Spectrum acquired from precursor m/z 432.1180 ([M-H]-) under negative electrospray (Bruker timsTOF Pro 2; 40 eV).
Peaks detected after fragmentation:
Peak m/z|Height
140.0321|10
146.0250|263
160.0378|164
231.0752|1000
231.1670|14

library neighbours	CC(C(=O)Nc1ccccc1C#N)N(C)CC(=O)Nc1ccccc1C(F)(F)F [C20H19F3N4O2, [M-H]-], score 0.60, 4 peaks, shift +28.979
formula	C21H18F3N3O4
fragments	231.0752 C10H10F3N2O-; 160.0378 C7H5F3N-; 146.0250 C8H4NO2-
rdbe	13
groups	amide, imide, benzene ring, trifluoromethyl
smiles	CC(C(=O)N(C)CC(=O)Nc1ccccc1C(F)(F)F)N1C(=O)c2ccccc2C1=O
